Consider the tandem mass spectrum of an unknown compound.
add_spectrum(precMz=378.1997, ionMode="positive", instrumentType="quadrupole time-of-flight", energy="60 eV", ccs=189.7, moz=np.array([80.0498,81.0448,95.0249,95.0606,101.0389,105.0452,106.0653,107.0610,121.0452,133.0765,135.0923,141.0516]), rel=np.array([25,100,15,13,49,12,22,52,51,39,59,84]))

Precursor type [M+H]+; M(neutral) = 378.1997 - 1.0073 = 377.1924 Da.
Accurate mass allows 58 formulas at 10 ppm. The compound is C20H25F2N3O2 (+2.5 ppm, 9 rings plus double bonds).
Fragment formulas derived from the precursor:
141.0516 C8H7F2+, loss of C12H19N3O2
133.0765 C8H9N2+, loss of C12H17F2NO2
121.0452 C8H6F+, loss of C12H20FN3O2
106.0653 C7H8N+, loss of C13H18F2N2O2
105.0452 C6H5N2+, loss of C14H21F2NO2
101.0389 C8H5+, loss of C12H21F2N3O2
95.0606 C5H7N2+, loss of C15H19F2NO2
81.0448 C4H5N2+, loss of C16H21F2NO2
80.0498 C5H6N+, loss of C15H20F2N2O2
Record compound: (2R,3R)-N-[1-(2,4-difluorophenyl)ethyl]-2-[1-(propan-2-yl)-1H-pyrazol-5-yl]oxane-3-carboxamide [C20H25F2N3O2] CC(NC(=O)C1CCCOC1c1ccnn1C(C)C)c1ccc(F)cc1F
